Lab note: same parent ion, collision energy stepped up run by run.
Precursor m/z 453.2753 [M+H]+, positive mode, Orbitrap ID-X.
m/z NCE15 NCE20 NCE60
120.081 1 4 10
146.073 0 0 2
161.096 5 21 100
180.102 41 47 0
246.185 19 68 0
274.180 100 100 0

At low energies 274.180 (C17H24NO2+) dominates the spectrum; 161.096 (C11H13O+) does so at high energies.
Exercise: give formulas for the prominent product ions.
274.180 C17H24NO2+; 246.185 C16H24NO+; 180.102 C10H14NO2+; 161.096 C11H13O+
Which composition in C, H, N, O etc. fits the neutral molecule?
C27H36N2O4
Structure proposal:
COC(=O)C(Cc1ccccc1)NC(=O)C(CC(C)C)NC(=O)c1ccc(C(C)(C)C)cc1
